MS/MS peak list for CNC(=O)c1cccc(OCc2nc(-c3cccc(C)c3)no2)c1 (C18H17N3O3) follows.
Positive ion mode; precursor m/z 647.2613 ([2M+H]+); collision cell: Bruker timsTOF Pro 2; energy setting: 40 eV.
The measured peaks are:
136.0764 4 C8H10NO+
145.0767 4 C9H9N2+
164.0716 35 C9H10NO2+
192.0661 4
237.1037 6 C15H13N2O+
265.0982 20 C16H13N2O2+
267.1139 33 C16H15N2O2+
293.0932 100 C17H13N2O3+
324.1354 57 C18H18N3O3+
Collision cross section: 238.6
